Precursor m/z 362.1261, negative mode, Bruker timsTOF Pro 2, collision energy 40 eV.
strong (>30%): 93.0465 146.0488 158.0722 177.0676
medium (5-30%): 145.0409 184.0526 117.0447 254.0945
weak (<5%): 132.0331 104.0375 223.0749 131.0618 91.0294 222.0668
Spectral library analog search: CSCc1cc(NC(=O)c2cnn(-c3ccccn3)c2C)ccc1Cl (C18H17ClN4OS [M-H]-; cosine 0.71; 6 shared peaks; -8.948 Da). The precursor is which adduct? [M-H]-. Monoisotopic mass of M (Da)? 363.1331. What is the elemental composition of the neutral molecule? C19H17N5O3. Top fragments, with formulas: 184.0526 C10H6N3O-; 177.0676 C9H9N2O2-; 158.0722 C9H8N3-; 145.0409 C8H5N2O-; 117.0447 C7H5N2-; 93.0465 C5H5N2-. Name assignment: N-[2-(methoxymethyl)-1,3-benzoxazol-5-yl]-5-methyl-1-(pyridin-2-yl)-1H-pyrazole-4-carboxamide. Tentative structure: COCc1nc2cc(NC(=O)c3cnn(-c4ccccn4)c3C)ccc2o1.
